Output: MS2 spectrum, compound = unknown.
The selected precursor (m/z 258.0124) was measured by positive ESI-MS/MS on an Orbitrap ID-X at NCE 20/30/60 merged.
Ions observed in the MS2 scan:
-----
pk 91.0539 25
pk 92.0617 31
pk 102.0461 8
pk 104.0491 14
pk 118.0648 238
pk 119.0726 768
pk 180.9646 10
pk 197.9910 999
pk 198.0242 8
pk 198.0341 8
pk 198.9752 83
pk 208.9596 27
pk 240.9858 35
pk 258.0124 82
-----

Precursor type [M+H]+; M(neutral) = 258.0124 - 1.0073 = 257.0051 Da.
The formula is C10H12BrNO2 (-0.1 ppm, RDBE 5).
Consistent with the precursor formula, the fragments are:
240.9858 C10H10BrO2+, loss of ammonia (H3N)
198.9752 C8H8BrO+, loss of C2H5NO
197.9910 C8H9BrN+, loss of C2H4O2
119.0726 C8H9N+, loss of C2H4BrO2
118.0648 C8H8N+, loss of C2H5BrO2
92.0617 C7H8+, loss of C3H5BrNO2
Note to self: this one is O(C)C(=O)C(N)Cc1ccc(Br)cc1, C10H12BrNO2.
